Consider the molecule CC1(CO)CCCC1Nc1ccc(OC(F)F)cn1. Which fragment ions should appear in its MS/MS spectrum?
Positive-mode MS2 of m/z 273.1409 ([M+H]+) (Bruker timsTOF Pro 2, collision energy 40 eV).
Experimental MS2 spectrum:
- INTENSE (>30%): 95.0861 [C7H11+]	111.0559	161.0529 [C6H7F2N2O+]
- MODERATE (5-30%): 67.0553 [C5H7+]	93.0706
- FAINT (<5%): 77.0393	141.0465	173.0518 [C7H7F2N2O+]	187.0689 [C8H9F2N2O+]	199.0682 [C9H9F2N2O+]
